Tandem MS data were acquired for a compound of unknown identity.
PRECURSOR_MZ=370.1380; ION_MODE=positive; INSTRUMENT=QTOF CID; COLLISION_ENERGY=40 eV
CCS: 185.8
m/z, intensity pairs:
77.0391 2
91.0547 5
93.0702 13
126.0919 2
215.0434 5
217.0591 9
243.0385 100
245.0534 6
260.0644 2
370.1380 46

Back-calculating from [M+H]+, 370.1380 - 1.0073 yields a neutral mass of 369.1307 Da.
Only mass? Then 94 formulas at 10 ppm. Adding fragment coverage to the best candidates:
C12H24N3O8P +1.7 ppm, 100%
C17H18F3N3O3 +1.9 ppm, 100%
C13H20N7O4P -1.9 ppm, 100%
C15H15N9O3 +2.5 ppm, 100%
Explained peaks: C17H18F3N3O3 ties C15H15N9O3. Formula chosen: C17H18F3N3O3 (+1.9 ppm, RDBE 9).
The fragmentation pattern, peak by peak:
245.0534 C10H8F3N2O2+, loss of C7H11NO
243.0385 C10H6F3N2O2+, loss of C7H13NO
217.0591 C9H8F3N2O+, loss of C8H11NO2
93.0702 C7H9+, loss of C10H10F3N3O3
91.0547 C7H7+, loss of C10H12F3N3O3
Result: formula C17H18F3N3O3, SMILES O=C(c1ccc2c(c1)[nH]c(=O)n2CC(F)(F)F)N1C2CCC1CC(O)C2
